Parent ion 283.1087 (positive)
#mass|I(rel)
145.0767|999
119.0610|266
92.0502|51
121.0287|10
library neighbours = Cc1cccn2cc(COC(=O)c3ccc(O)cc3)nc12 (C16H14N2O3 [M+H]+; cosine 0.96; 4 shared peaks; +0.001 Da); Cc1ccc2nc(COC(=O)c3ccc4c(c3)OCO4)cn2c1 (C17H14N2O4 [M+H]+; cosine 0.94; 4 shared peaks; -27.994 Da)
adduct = [M+H]+
formula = C16H14N2O3
rdbe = 11
name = {8-methylimidazo[1,2-a]pyridin-2-yl}methyl 3-hydroxybenzoate
smiles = Cc1cccn2cc(COC(=O)c3cccc(O)c3)nc12
instrument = Bruker timsTOF Pro 2
collision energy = 40 eV
